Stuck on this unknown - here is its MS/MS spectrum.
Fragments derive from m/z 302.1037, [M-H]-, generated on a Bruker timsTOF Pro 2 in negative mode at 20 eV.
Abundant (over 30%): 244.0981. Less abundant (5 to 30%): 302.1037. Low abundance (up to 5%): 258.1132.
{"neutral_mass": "303.1107", "precursor_ion": "C16H16NO5-", "fragments": "258.1132 C15H16NO3-; 244.0981 C14H14NO3-", "neutral_losses": "CO2 (carbon dioxide) to 258.1132", "formula": "C16H17NO5", "rdbe": "9", "groups": "carboxylic acid; amide; benzene ring; furan", "smiles": "Cc1cc(C(=O)NCc2cccc(OCC(=O)O)c2)c(C)o1", "name": "2-(3-{[(2,5-dimethylfuran-3-yl)formamido]methyl}phenoxy)acetic acid"}
